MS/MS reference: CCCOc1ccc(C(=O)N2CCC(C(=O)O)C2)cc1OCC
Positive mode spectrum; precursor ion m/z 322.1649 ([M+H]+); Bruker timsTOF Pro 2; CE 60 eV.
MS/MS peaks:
Major (>30%): 137.0241, 109.0291. Moderate (5-30%): 165.0554, 107.0135, 81.0340. Minor (<5%): 127.0398.
